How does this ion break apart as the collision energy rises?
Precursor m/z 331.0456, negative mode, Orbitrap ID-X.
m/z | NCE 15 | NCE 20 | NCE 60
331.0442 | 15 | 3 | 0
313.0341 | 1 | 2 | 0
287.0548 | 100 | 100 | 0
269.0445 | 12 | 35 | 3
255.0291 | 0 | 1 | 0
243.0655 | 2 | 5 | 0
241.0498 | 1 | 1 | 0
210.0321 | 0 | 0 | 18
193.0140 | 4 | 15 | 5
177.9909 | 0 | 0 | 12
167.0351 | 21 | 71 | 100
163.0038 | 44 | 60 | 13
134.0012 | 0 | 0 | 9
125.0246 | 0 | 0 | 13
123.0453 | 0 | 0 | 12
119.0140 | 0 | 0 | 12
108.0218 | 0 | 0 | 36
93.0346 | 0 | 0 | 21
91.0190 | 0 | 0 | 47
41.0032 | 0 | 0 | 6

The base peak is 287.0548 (C15H11O6-) when the collision energy is low and 167.0351 (C8H7O4-) when it is high.
Q: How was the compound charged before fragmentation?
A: [M-H]-
Q: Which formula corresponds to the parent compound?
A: C16H12O8
Q: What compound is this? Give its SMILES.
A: COC(=O)c1cc(O)c(C(=O)c2c(O)cccc2C(=O)O)c(O)c1
Q: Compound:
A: 2-(2,6-dihydroxy-4-methoxycarbonylbenzoyl)-3-hydroxybenzoic acid
